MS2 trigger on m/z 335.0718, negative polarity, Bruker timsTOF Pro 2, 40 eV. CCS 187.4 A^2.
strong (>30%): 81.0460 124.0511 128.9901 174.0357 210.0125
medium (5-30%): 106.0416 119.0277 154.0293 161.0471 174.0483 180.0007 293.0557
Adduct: [M-H]-
Formula: C15H14ClFN4O2
Groups: amide, lactam, benzene ring, pyrazole, aryl fluoride, aryl chloride
Smiles: Fc1cc(N2CC(NC(=O)Cc3ccn[nH]3)CC2=O)ccc1Cl
